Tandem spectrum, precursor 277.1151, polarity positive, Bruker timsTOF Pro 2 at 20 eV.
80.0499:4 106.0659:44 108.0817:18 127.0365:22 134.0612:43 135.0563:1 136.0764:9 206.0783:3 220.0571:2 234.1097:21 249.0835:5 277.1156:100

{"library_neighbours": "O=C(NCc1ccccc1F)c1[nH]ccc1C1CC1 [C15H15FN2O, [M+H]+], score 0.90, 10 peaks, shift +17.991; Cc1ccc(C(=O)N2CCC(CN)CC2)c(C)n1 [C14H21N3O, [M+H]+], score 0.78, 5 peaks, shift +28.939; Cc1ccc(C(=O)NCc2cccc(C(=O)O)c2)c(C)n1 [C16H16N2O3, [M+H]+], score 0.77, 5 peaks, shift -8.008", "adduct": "[M+H]+", "neutral_mass": "276.1074", "formula": "C15H14F2N2O", "fragments": "136.0764 C8H10NO+, 134.0612 C8H8NO+, 127.0365 C7H5F2+", "smiles": "O=C(NCc1cc(F)cc(F)c1)c1[nH]ccc1C1CC1"}
